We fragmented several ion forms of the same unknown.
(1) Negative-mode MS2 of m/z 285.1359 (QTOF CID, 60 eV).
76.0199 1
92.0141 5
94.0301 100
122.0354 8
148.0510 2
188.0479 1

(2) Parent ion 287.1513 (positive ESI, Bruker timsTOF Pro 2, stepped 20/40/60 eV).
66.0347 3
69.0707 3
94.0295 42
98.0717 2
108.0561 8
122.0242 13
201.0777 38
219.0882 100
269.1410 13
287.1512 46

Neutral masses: 286.1432 from 285.1359 as [M-H]-, 286.1440 from 287.1513 as [M+H]+.
formula	C15H18N4O2
fragments	from the [M+H]+ precursor, 269.1410 C15H17N4O+; 219.0882 C10H11N4O2+; 201.0777 C10H9N4O+; 122.0242 C6H4NO2+; 94.0295 C5H4NO+
smiles	Cc1cc(NC(=O)c2cccc(=O)[nH]2)nn1C(C)C1CC1
